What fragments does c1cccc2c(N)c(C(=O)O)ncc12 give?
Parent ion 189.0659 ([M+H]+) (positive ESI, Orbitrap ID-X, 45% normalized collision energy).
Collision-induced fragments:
- Large: 116.0495 / 143.0604 / 161.0710
- Medium: 134.0600 / 144.0445
- Small: 89.0386 / 189.0660
